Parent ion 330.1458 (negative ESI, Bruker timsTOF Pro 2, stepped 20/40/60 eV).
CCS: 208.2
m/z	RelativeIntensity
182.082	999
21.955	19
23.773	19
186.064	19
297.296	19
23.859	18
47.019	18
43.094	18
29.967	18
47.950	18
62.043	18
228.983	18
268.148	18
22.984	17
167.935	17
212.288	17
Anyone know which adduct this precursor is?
[M-H]-
Which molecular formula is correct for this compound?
C17H21N3O4
Main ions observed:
182.082 C9H12NO3-
What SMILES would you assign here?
Cc1nc2cc(NC(=O)CCC(=O)NCC3CCCO3)ccc2o1
